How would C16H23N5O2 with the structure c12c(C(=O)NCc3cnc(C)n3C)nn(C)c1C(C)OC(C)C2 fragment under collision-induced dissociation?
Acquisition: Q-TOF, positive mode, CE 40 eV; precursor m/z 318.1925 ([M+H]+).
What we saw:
mass=109.076, height=100
mass=97.076, height=14
mass=193.097, height=11
mass=149.071, height=7
mass=152.082, height=7
mass=318.192, height=3
mass=123.092, height=2
mass=274.165, height=2
mass=124.087, height=2
